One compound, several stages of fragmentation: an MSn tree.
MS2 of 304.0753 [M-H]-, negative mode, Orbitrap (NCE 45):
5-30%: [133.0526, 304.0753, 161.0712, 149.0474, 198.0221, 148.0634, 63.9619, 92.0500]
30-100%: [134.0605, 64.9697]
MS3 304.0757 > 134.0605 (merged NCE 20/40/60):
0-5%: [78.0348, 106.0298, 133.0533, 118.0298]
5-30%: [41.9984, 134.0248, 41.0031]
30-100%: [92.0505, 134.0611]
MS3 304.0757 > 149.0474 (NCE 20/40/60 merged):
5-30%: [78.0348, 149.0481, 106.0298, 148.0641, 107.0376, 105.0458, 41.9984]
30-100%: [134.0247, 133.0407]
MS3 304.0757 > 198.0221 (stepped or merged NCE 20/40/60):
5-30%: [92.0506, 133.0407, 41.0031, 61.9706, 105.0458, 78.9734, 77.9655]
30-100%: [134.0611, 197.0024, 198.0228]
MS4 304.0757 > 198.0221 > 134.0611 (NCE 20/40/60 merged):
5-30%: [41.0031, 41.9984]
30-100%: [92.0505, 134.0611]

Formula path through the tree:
C14H14N3O3S- -(C6H6N2O2S)-> C8H8NO-
C14H14N3O3S- -(C6H6N2)-> C8H8NO3S- -(O2S)-> C8H8NO-
Q: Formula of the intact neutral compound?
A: C14H15N3O3S
Q: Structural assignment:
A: CC(=O)Nc1ccc(S(=O)(=O)NCc2cccnc2)cc1
